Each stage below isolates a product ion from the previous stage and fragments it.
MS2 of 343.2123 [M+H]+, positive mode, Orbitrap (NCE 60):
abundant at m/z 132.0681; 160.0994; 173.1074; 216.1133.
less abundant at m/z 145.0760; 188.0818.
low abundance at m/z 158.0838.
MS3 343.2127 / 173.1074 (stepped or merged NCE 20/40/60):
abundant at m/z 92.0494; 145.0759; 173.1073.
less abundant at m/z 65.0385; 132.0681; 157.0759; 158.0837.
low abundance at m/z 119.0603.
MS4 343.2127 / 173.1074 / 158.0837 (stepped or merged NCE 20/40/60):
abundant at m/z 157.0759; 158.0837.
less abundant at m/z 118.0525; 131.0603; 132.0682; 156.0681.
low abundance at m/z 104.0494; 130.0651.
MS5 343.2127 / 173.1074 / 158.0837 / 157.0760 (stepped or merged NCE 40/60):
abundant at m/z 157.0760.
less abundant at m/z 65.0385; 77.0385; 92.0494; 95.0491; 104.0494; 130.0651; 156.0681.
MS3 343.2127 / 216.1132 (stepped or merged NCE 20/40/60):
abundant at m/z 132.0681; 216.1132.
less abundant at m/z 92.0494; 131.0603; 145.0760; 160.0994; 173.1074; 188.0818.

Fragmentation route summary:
C19H27N4O2+, minus C8H14N2O2 gives C11H13N2+, minus CH3 gives C10H10N2+, minus H gives C10H9N2+
C19H27N4O2+, minus C7H13NO gives C12H14N3O+
FORMULA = C19H26N4O2
SMILES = CCn1c(CCNC(=O)N2CCC3(CCO3)CC2)nc2ccccc21
